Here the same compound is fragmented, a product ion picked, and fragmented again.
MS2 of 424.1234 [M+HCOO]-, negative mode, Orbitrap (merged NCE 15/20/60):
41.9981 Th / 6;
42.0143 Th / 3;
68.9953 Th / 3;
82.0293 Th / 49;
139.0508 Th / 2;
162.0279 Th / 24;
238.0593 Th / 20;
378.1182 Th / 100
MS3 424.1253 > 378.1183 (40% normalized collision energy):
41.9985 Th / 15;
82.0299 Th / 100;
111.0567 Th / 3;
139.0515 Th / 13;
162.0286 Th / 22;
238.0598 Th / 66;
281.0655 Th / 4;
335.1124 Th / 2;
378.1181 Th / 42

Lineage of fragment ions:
C18H17F3N5O4- -(CH2O2)-> C17H15F3N5O2-
1. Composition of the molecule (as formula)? C17H16F3N5O2
2. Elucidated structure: O=C1CC(CNC(=O)c2cccc(Nc3nccc(C(F)(F)F)n3)c2)CN1
